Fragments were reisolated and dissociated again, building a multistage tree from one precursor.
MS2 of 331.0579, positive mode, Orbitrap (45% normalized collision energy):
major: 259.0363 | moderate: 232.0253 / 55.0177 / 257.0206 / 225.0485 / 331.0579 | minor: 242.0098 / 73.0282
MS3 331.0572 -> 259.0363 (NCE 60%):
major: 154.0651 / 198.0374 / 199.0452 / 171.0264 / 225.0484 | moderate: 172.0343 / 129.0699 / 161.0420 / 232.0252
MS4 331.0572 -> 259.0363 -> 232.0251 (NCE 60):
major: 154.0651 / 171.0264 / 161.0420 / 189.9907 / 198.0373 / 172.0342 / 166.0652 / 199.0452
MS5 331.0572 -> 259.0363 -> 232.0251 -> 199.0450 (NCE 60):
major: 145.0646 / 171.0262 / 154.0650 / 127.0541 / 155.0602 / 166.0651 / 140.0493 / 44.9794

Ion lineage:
C16H15N2O2S2+ -(C3H4O2)-> C13H11N2S2+ -(CHN)-> C12H10NS2+ -(HS)-> C12H9NS+
Adduct	[M+H]+
Formula	C16H14N2O2S2
Smiles	Cc1ccc(-c2csc3ncnc(SCCC(=O)O)c23)cc1
Name	TTP 22
